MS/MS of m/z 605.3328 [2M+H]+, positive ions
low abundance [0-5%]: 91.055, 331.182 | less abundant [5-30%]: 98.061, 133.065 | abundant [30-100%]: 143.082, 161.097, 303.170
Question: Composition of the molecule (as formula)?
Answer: C17H22N2O3
Question: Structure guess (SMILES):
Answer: COc1cccc(C2(NC(=O)C3CCC(=O)N3C)CCC2)c1
Question: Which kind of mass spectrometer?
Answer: Bruker timsTOF Pro 2
Question: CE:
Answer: 40 eV
Question: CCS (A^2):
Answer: 248.5
